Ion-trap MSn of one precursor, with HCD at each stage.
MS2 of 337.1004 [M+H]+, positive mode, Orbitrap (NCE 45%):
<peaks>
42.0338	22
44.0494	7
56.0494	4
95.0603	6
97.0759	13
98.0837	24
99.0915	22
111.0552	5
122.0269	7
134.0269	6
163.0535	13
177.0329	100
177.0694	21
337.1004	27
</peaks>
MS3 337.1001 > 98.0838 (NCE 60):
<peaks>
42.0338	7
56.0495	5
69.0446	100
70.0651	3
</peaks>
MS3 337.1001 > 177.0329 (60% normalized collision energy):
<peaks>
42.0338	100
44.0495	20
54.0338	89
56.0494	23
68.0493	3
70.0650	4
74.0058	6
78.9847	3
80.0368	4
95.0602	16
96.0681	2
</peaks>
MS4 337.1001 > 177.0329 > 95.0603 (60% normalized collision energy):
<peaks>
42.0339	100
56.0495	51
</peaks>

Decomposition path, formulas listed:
C11H21N4O4S2+ -(C6H11N2O4S2)-> C5H10N2+
{"formula": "C11H20N4O4S2", "smiles": "Cc1nc(S(=O)(=O)N2CCCN(S(C)(=O)=O)CC2)cn1C"}
